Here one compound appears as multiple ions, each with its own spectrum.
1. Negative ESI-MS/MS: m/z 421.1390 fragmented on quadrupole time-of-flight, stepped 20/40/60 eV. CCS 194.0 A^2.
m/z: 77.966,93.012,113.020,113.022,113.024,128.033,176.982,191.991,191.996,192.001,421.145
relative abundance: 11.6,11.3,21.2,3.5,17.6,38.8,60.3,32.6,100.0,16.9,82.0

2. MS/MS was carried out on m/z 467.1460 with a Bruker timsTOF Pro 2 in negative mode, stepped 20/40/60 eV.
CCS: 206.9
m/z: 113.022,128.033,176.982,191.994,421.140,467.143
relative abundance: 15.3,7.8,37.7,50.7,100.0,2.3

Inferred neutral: 422.1463 from 421.1390 as [M-H]-; 422.1478 from 467.1460 as [M+HCOO]-
1. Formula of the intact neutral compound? C21H24F2N2O3S
2. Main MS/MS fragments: from the [M+HCOO]- precursor, 421.140 C21H23F2N2O3S-, 176.982 C6H3F2O2S-, 113.022 C6H3F2-
3. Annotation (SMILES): O=C(NCCCc1ccccc1)C1CCN(S(=O)(=O)c2ccc(F)c(F)c2)CC1
